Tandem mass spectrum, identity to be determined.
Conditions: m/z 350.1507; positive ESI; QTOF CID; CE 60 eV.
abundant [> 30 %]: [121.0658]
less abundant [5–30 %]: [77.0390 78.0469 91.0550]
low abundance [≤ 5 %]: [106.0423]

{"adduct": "[M+H]+", "neutral_mass": "349.1426", "precursor_ion": "C20H20N3O3+", "fragments": "121.0658 C8H9O+, 91.0550 C7H7+, 78.0469 C6H6+, 77.0390 C6H5+", "diagnostic_ions": "121.0658 = methoxybenzyl, 91.0550 = benzyl/tropylium, 77.0390 = phenyl", "formula": "C20H19N3O3", "rdbe": "13", "groups": "amide, methoxy, benzene ring, pyrazole", "smiles": "C1Oc2ccccc2C1C(=O)Nc1ccn(Cc2ccc(OC)cc2)n1", "name": "N-{1-[(4-methoxyphenyl)methyl]-1H-pyrazol-3-yl}-2,3-dihydro-1-benzofuran-3-carboxamide"}
